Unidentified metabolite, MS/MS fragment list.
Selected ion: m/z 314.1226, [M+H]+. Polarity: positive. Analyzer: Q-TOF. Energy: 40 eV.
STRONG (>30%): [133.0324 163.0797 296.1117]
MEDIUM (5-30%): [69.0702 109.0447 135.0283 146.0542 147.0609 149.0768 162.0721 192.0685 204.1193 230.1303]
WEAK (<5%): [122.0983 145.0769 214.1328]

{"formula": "C15H20FNO3S", "groups": "alcohol, tertiary amine, benzene ring, pyrrolidine, aryl fluoride", "smiles": "c1cc(F)ccc1C1CC(O)CN1CC1CCS(=O)(=O)C1"}
